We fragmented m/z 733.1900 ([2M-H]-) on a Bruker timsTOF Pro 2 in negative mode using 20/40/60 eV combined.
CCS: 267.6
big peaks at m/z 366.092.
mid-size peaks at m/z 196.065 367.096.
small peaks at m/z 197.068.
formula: C19H17N3O3S
smiles: Cc1ccc(NS(=O)(=O)c2cccc(C(=O)Nc3cccnc3)c2)cc1
